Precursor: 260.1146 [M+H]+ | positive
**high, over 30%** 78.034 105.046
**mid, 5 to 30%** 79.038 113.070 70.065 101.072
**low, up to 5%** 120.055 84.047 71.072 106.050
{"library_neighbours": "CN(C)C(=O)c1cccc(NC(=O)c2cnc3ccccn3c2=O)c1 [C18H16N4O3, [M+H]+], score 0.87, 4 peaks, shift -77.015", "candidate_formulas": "C12H13N5O2 (+1.5 ppm), C7H16F3N5S (-2.0 ppm), C8H18FNO7 (+2.3 ppm), C9H14FN5O3 (-2.9 ppm), C10H18N3O3P (-4.8 ppm); 16 CHNOPSFCl formulas within 10 ppm", "formula": "C12H13N5O2", "precursor_ion": "C12H14N5O2+", "smiles": "O=C1NCCCN1Cc1nc(-c2ccccn2)no1", "name": "1-{[3-(pyridin-2-yl)-1,2,4-oxadiazol-5-yl]methyl}-1,3-diazinan-2-one", "instrument": "Bruker timsTOF Pro 2", "collision_energy": "60 eV", "ccs": "159.1"}
